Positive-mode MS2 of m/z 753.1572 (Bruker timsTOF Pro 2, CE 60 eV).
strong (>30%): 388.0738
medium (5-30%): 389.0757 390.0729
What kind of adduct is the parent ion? [2M+Na]+
Which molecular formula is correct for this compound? C19H15N3O3S
Total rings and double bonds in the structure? 14
